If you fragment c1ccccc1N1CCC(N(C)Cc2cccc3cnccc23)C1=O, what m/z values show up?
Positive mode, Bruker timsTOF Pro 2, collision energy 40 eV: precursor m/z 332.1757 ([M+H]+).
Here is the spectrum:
115.0546 = 2 C9H7+; 130.0653 = 4 C9H8N+; 142.0654 = 24 C10H8N+; 143.0728 = 22 C10H9N+; 144.0811 = 100 C10H10N+; 157.0763 = 3 C10H9N2+; 189.1029 = 3 C11H13N2O+
